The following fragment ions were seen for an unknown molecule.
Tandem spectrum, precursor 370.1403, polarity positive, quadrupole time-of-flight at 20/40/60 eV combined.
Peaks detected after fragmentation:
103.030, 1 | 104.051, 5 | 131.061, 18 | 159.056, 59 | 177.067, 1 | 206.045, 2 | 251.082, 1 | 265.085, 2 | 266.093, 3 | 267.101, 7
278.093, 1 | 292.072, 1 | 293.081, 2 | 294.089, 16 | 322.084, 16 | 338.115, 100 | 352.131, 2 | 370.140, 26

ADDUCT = [M+H]+
NEUTRAL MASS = 369.1325
NEUTRAL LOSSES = CH4O (methanol) to 338.115
FORMULA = C19H19N3O5
SMILES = COC(=O)c1cc(OC)c(OC)cc1NC(=O)c1cn2c(C)cccc2n1
